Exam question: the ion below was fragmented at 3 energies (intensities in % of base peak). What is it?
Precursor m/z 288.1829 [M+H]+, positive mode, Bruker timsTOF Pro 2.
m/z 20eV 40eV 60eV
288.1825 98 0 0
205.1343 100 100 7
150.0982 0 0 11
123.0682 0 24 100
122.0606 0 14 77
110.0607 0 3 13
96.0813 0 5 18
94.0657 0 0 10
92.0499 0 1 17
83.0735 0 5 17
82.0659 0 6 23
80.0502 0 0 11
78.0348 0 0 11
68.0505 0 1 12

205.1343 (C12H17N2O+) rules the low-energy spectrum, and 123.0682 (C5H7N4+) rules the high-energy one.
FRAGMENTS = 205.1343 C12H17N2O+; 123.0682 C5H7N4+; 122.0606 C7H8NO+; 110.0607 C6H8NO+; 96.0813 C6H10N+; 94.0657 C6H8N+; 92.0499 C6H6N+; 83.0735 C5H9N+
FORMULA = C15H21N5O
SMILES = COc1ccnc(CN2CCCCC2c2n[nH]c(C)n2)c1
